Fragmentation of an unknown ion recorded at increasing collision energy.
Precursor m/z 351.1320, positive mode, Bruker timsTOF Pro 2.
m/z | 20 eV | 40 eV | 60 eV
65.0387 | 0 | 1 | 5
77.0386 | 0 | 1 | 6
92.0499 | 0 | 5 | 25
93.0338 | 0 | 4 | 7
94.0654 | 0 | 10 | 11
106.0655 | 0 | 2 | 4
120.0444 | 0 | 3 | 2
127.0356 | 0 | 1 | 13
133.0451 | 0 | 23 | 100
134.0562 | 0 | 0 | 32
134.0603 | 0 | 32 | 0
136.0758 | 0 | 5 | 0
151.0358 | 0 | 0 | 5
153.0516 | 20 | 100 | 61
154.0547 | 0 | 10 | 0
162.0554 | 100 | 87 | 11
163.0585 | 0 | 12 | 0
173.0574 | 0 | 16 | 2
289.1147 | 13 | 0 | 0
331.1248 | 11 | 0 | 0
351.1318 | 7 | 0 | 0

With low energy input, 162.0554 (C9H8NO2+) is the prominent product ion; with high energy input, 133.0451 (C9H6F+) is.
Adduct	[M+H]+
Formula	C18H17F3N2O2
Smiles	CC(=O)Nc1cccc(C(=O)NCCc2ccc(C(F)(F)F)cc2)c1
